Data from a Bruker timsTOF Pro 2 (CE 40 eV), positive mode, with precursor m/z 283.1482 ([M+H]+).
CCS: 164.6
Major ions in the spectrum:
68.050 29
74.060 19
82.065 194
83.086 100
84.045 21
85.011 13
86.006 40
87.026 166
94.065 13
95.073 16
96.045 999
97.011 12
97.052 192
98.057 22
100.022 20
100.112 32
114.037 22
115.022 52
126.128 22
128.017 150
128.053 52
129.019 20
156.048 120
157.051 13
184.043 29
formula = C14H22N2O2S
smiles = Cc1cc(CSC(C)C(=O)NC2CCCCC2)on1
